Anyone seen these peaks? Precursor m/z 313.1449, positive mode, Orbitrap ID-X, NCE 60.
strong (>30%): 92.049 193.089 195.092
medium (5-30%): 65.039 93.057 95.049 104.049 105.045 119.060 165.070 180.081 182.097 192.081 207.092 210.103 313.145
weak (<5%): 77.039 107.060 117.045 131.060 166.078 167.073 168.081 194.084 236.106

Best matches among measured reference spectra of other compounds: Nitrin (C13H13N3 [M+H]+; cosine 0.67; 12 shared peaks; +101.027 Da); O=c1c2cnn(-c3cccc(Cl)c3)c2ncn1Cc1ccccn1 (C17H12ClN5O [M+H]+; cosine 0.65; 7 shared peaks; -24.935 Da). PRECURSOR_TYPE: [M+H]+. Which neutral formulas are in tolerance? C20H16N4 (+0.4 ppm), C17H25FS2 (-1.8 ppm), C10H22FN4O4P (+4.3 ppm); 19 CHNOPSFCl formulas within 5 ppm. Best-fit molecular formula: C20H16N4. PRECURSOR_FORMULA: C20H17N4+. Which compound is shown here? 3,5,6-Triphenyl-2,3,5,6-tetraazabicyclo[2.1.1]hex-1-ene. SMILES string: c1ccc(N2N=C3N(c4ccccc4)C2N3c2ccccc2)cc1.
